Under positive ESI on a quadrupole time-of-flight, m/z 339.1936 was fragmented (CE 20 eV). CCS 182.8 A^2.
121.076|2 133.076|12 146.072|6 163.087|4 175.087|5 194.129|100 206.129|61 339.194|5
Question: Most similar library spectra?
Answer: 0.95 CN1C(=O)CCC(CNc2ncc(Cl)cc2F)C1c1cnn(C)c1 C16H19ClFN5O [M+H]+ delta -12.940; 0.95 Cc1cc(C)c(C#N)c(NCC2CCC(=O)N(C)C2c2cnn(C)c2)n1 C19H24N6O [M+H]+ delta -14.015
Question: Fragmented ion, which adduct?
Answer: [M+H]+
Question: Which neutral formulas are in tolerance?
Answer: C18H22N6O (+2.4 ppm), C17H27ClN4O (-3.0 ppm), C22H26O3 (-5.5 ppm), C13H22F4N6 (+6.3 ppm); 35 CHNOPSFCl formulas within 10 ppm
Question: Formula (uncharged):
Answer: C18H22N6O
Question: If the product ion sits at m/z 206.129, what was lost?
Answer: C7H7N3
Question: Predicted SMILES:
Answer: Cc1ccnc(NCC2CCC(=O)N(C)C2c2cnn(C)c2)c1C#N
